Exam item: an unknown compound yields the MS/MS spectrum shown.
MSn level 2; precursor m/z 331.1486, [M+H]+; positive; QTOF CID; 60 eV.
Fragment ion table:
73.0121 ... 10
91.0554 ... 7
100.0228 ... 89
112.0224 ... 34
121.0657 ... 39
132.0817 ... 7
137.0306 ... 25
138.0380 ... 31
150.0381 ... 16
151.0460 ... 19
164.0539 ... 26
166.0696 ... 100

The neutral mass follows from [M+H]+ as 331.1486 - 1.0073 = 330.1413 Da.
formula_candidates=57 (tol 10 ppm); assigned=C18H22N2O2S; error=+3.4 ppm; rdbe=9
Fragment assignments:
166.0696 C9H12NS+, loss of C9H11NO2
138.0380 C7H8NS+, loss of C11H15NO2
121.0657 C8H9O+, loss of C10H14N2OS; methoxybenzyl
112.0224 C5H6NS+, loss of C13H17NO2
100.0228 C4H6NS+, loss of C14H17NO2
Rough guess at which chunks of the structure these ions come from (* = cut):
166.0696 *C1(c2nc(C)cs2)CCCC1
121.0657 *Cc1ccc(OC)cc1
100.0228 *c1nc(C)cs1
Correct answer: COc1ccc(CC(=O)NC2(c3nc(C)cs3)CCCC2)cc1 with formula C18H22N2O2S
